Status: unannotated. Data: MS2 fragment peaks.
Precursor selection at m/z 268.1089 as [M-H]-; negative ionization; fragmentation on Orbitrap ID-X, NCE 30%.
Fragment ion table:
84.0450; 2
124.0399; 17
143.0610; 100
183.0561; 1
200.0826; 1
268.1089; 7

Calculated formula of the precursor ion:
C15H14N3O2-
Which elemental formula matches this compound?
C15H15N3O2
What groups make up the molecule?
amide, benzene ring, pyridine
Candidate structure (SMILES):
O=C(CNC(=O)C1CC1)Nc1cccc2ncccc12
